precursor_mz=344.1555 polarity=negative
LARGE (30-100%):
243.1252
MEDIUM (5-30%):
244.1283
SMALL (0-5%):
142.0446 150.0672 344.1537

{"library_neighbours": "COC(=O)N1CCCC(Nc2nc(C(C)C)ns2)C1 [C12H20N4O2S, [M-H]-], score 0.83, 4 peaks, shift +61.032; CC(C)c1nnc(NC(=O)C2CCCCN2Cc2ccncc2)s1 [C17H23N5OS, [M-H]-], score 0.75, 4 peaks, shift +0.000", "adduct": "[M-H]-", "formula": "C17H23N5OS", "precursor_ion": "C17H22N5OS-", "name": "N-(5-propyl-1,3,4-thiadiazol-2-yl)-1-[(pyridin-3-yl)methyl]piperidine-2-carboxamide", "smiles": "CCCc1nnc(NC(=O)C2CCCCN2Cc2cccnc2)s1", "instrument": "Bruker timsTOF Pro 2", "collision_energy": "40 eV", "ccs": "190.8"}
